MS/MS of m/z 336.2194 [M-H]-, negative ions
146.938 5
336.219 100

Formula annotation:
C20H27N5
Instrument:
Orbitrap ID-X
Collision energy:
NCE 20%
